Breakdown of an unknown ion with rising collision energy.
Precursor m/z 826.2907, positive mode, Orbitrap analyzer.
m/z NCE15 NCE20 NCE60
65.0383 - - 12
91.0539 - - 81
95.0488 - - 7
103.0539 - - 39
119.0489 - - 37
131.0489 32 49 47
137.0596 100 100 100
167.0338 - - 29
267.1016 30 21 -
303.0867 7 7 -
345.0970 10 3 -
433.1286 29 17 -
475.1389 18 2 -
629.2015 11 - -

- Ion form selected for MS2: [M+NH4]+
- Key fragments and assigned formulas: 629.2015 C35H33O11+, 475.1389 C27H23O8+, 433.1286 C25H21O7+, 345.0970 C18H17O7+, 267.1016 C17H15O3+, 137.0596 C8H9O2+, 131.0489 C9H7O+, 119.0489 C8H7O+
- Which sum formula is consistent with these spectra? C41H44O17
- Inferred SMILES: O=C(C=Cc1ccccc1)OCC=C1C(OC2OC(CO)C(O)C(O)C2O)OC=C(C(=O)OCCc2ccc(O)c(O)c2)C1CC(=O)OCCc1ccc(O)c(O)c1
